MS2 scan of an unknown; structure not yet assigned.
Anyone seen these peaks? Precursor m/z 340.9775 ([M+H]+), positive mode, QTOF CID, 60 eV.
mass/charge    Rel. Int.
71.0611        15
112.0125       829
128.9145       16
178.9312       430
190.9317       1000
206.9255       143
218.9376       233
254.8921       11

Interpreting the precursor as [M+H]+ gives M = 340.9775 - 1.0073, i.e. 339.9702 Da.
The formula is C10H11BrF2N2O2S (+2.8 ppm, RDBE 5).
Breaking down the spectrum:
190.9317 C6H2BrF2+, loss of C4H10N2O2S
112.0125 C6H2F2+, loss of C4H10BrN2O2S
Here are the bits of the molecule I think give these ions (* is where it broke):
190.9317 *c1cc(Br)c(F)cc1F
112.0125 *c1cc(*)c(F)cc1F
Formula C10H11BrF2N2O2S - structure NC1CCN(S(=O)(=O)c2cc(Br)c(F)cc2F)C1.
